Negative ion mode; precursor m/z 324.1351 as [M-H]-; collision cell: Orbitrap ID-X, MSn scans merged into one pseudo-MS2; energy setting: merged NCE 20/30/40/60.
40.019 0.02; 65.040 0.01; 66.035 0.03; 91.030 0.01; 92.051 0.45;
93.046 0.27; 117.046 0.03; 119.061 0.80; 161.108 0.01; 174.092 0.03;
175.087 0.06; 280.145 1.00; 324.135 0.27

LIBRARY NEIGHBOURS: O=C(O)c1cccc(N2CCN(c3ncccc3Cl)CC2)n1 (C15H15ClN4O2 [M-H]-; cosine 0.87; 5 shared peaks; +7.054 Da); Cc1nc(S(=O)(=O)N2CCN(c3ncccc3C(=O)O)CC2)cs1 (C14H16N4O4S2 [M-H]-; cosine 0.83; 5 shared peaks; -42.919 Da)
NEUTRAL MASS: 325.1426
FORMULA: C18H19N3O3
SMILES: O=C(O)c1cccc(N2CCCC(C(=O)Nc3ccccc3)C2)n1
NAME: 6-[3-(phenylcarbamoyl)piperidin-1-yl]pyridine-2-carboxylic acid
